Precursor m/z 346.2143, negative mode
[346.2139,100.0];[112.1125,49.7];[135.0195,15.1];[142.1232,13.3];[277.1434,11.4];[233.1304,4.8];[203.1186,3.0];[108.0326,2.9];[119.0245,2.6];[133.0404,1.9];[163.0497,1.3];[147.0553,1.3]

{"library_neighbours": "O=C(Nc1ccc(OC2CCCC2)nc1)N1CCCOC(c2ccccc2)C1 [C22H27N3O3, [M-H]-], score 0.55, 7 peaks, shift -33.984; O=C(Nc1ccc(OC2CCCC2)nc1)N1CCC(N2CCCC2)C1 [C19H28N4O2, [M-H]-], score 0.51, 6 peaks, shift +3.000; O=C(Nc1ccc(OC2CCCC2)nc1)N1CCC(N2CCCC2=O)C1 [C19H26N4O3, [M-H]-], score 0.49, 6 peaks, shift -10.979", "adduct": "[M-H]-", "formula": "C19H29N3O3", "fragments": "277.1434 C14H19N3O3-; 233.1304 C13H17N2O2-; 142.1232 C8H16NO-; 135.0195 C6H3N2O2-; 112.1125 C7H14N-", "rdbe": "7", "groups": "urea; pyridine", "smiles": "CC(C)C1CN(C(=O)Nc2ccc(OC3CCCC3)nc2)CCCO1", "name": "N-[6-(cyclopentyloxy)pyridin-3-yl]-2-(propan-2-yl)-1,4-oxazepane-4-carboxamide", "instrument": "Bruker timsTOF Pro 2", "collision_energy": "20/40/60 eV combined", "ccs": "198.5"}
